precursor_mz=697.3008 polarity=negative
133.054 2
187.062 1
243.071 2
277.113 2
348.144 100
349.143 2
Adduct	[2M-H]-
Formula	C19H19N5O2
Smiles	Cc1ccc(CN2C(=O)CCC2C(=O)Nc2ccc3ncnn3c2)cc1
Name	1-[(4-methylphenyl)methyl]-5-oxo-N-{[1,2,4]triazolo[1,5-a]pyridin-6-yl}pyrrolidine-2-carboxamide
Instrument	Bruker timsTOF Pro 2
Collision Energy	60 eV
Ccs	265.8
